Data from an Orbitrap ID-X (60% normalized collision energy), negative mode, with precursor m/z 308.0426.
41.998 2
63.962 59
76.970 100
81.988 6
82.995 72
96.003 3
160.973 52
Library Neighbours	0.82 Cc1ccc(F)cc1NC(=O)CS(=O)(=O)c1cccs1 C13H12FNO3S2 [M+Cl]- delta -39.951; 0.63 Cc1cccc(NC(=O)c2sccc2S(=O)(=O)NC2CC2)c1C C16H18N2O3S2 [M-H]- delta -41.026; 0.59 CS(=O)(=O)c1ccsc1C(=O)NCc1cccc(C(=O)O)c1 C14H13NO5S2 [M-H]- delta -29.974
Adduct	[M-H]-
Candidate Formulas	C7H12F4N3O4P (-0.9 ppm), C12H9F2N5OS (+0.9 ppm), C14H15NO3S2 (+1.8 ppm), C10H16Cl2F3NO2 (-3.7 ppm), C15H8FN5S (+4.6 ppm); 30 CHNOPSFCl formulas within 5 ppm
Formula	C14H15NO3S2
Fragments	82.995 C4H3S-, 81.988 C4H2S-, 76.970 CHO2S-, 63.962 O2S-
Diagnostic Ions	41.998 = cyanate
Groups	amide; sulfone; benzene ring; thiophene
Smiles	S(=O)(=O)(CC(=O)NCCc1ccccc1)c1cccs1
